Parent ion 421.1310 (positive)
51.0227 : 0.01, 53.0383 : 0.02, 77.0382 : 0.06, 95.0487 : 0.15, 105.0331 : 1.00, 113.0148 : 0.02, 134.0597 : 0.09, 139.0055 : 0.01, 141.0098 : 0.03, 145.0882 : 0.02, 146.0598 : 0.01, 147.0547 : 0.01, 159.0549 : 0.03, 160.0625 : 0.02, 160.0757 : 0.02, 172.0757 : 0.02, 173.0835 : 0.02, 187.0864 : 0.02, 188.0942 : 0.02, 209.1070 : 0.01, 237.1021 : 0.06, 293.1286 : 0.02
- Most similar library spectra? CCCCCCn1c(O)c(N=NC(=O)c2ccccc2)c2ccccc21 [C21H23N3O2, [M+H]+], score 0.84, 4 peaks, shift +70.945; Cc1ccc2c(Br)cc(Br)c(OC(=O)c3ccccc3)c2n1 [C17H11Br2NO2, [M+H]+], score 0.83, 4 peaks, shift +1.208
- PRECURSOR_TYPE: [M+H]+
- Formulas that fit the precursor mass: C19H26F2O4S2 (-0.8 ppm), C24H21ClN2O3 (-0.8 ppm), C18H21F4N2O3P (+2.7 ppm), C16H18FN8O3P (+3.3 ppm); 112 CHNOPSFCl formulas within 5 ppm
- What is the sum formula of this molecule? C24H21ClN2O3
- Major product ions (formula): 134.0597 C8H8NO+, 105.0331 C7H5O+, 95.0487 C6H7O+
- Structure, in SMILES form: C(=O)(c1ccccc1)N1CCCc2ccc(NC(=O)COc3ccc(Cl)cc3)cc21
- Which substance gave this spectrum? N-(1-benzoyl-1,2,3,4-tetrahydroquinolin-7-yl)-2-(4-chlorophenoxy)acetamide
- Which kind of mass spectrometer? Orbitrap ID-X
- CE: 60% (normalized)
